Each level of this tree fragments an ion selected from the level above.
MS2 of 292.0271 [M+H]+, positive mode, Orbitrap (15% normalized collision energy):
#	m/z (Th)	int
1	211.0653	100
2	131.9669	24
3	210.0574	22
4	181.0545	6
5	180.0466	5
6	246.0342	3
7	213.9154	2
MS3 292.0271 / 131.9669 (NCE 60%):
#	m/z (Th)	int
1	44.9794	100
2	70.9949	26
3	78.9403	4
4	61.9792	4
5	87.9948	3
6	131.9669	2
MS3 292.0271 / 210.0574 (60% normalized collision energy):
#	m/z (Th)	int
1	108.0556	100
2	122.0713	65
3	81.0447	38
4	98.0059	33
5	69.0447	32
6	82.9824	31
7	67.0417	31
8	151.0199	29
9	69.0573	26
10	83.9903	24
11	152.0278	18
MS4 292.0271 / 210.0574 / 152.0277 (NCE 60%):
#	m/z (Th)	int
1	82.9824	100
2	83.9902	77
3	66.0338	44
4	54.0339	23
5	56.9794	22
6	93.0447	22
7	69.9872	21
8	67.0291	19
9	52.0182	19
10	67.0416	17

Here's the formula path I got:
C8H11ClN5O3S+, minus C4H8N4O3 gives C4H3ClNS+
C8H11ClN5O3S+, minus ClHNO2 gives C8H10N4OS+, minus C2H4NO gives C6H6N3S+
1. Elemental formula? C8H10ClN5O3S
2. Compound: Thiamethoxam
3. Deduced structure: CN1COCN(Cc2cnc(Cl)s2)C1=N[N+](=O)[O-]
